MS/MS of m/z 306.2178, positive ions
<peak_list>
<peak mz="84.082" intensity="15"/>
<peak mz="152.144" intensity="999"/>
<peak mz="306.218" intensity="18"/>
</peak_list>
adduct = [M+H]+
neutral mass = 305.2103
formula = C17H27N3O2
smiles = C1CCC(N2CCCCC2c2nnc(C3CCOCC3)o2)C1
instrument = Bruker timsTOF Pro 2
collision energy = 20 eV
ccs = 179.7
